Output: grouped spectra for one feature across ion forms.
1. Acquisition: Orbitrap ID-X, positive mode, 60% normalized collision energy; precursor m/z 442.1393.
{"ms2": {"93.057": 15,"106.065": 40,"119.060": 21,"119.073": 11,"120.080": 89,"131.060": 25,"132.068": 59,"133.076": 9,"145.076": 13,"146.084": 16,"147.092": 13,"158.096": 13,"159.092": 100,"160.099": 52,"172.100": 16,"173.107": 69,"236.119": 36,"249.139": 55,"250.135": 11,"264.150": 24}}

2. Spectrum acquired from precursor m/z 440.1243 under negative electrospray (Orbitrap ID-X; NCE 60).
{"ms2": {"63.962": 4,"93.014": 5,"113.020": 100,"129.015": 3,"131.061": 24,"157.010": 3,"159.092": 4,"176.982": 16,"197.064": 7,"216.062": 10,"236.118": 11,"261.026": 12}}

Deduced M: 441.1320 from 442.1393 as [M+H]+; 441.1316 from 440.1243 as [M-H]-.
FORMULA: C23H21F2N3O2S
FRAGMENTS: from the [M-H]- precursor, 236.118 C15H14N3-; 113.020 C6H3F2-; 93.014 C6H2F-; 63.962 O2S-
NAME: N-{2-[2-(1-ETHYL-1H-1,3-BENZODIAZOL-2-YL)ETHYL]PHENYL}-2,5-DIFLUOROBENZENE-1-SULFONAMIDE
SMILES: CCn1c(CCc2ccccc2NS(=O)(=O)c2cc(F)ccc2F)nc2ccccc21
